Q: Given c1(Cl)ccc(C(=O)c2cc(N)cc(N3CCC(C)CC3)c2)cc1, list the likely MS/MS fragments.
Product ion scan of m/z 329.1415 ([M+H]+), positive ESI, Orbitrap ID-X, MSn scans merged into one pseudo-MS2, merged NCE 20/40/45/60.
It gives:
89.0385, 27 (C7H5+) / 98.9996, 14 / 106.0651, 20
121.0760, 20 (C7H9N2+) / 125.0152, 100 (C7H6Cl+) / 133.0760, 37 (C8H9N2+)
134.0838, 27 (C8H10N2+) / 145.0760, 53 (C9H9N2+) / 152.0620, 13
204.1257, 71 (C12H16N2O+) / 259.0994, 35 (C15H16ClN2+) / 329.1416, 95 (C19H22ClN2O+)
